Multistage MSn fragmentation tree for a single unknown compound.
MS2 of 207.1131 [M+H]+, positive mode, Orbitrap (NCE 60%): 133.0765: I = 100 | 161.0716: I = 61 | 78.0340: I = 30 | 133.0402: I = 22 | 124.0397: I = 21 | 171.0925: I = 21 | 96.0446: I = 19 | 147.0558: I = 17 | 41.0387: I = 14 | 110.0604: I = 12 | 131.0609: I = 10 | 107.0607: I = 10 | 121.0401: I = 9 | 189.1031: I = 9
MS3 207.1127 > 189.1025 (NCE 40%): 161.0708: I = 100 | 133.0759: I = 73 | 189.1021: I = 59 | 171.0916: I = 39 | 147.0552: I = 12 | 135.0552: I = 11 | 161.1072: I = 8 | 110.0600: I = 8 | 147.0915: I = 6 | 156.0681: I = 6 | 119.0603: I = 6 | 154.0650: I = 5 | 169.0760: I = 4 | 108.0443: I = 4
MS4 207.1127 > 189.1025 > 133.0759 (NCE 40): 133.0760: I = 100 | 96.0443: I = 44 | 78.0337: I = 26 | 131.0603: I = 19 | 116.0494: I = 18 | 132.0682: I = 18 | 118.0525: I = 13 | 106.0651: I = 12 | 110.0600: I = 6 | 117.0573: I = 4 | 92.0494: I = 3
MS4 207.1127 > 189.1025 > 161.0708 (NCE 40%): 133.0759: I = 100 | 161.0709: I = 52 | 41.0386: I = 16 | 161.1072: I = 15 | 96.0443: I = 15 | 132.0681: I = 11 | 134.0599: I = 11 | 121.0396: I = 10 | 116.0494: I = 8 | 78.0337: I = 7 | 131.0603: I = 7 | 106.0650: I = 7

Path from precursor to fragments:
C11H15N2O2+ -(H2O)-> C11H13N2O+ -(C3H4O)-> C8H9N2+
C11H15N2O2+ -(H2O)-> C11H13N2O+ -(C2H4)-> C9H9N2O+
Question: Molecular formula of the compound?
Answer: C11H14N2O2
Question: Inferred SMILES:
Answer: O=C(O)c1cccnc1N1CCCCC1
Question: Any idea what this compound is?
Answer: 2-Piperidinonicotinic acid
